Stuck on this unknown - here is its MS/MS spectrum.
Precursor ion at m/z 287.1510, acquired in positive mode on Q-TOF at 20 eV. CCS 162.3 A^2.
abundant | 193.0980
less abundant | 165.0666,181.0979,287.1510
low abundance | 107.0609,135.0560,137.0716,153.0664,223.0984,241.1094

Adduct [M+H]+ -> M = 287.1510 - 1.0073 = 286.1437 Da
22 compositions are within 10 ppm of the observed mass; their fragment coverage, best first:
C13H23N2O3P -3.2 ppm, 100%
C8H15FN10O +8.0 ppm, 100%
C8H18N10S +0.2 ppm, 99%
C15H18N4O2 +2.6 ppm, 99%
On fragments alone C15H18N4O2 and C13H23N2O3P are a draw. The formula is C15H18N4O2 (+2.6 ppm, RDBE 9).
Fragment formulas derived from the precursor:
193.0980 C10H13N2O2+, loss of C5H6N2
181.0979 C9H13N2O2+, loss of C6H6N2
165.0666 C8H9N2O2+, loss of C7H10N2
135.0560 C7H7N2O+, loss of C8H12N2O
107.0609 C6H7N2+, loss of C9H12N2O2
Cleaved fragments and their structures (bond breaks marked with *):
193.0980 *CN(C)c1ncccc1C(=O)OCC
181.0979 *N(C)c1ncccc1C(=O)OCC
135.0560 *C(=O)c1cccnc1N(*)C
107.0609 *CCc1cnccn1
ID: CCOC(=O)c1cccnc1N(C)CCc1cnccn1  FORMULA: C15H18N4O2
